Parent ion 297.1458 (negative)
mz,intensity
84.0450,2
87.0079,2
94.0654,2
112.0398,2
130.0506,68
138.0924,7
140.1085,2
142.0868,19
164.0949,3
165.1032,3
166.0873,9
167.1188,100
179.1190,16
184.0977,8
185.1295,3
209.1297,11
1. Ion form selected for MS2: [M-H]-
2. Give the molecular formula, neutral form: C14H22N2O5
3. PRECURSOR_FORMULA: C14H21N2O5-
4. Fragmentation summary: 209.1297 C11H17N2O2-, 184.0977 C9H14NO3-, 179.1190 C10H15N2O-, 167.1188 C9H15N2O-, 166.0873 C9H12NO2-, 142.0868 C7H12NO2-, 138.0924 C8H12NO-, 130.0506 C5H8NO3-
5. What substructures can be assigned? carboxylic acid; amide; morpholine
6. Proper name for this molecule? 4-(2-cyclopentyl-2-acetamidoacetyl)morpholine-2-carboxylic acid
7. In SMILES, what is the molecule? CC(=O)NC(C(=O)N1CCOC(C(=O)O)C1)C1CCCC1
8. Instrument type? Bruker timsTOF Pro 2
9. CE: 40 eV
10. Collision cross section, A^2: 169.1
